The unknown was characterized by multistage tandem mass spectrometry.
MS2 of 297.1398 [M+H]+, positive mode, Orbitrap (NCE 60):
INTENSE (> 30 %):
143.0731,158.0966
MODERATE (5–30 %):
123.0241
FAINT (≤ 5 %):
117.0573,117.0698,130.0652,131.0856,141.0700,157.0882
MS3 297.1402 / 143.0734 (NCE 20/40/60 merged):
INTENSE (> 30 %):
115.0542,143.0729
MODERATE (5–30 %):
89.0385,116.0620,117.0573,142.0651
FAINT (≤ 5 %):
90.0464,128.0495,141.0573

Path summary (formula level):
C18H18FN2O+, minus C8H9FNO gives C10H9N+
1. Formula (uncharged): C18H17FN2O
2. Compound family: Indoles
3. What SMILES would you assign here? Cc1[nH]c2ccccc2c1CCNC(=O)c1ccccc1F
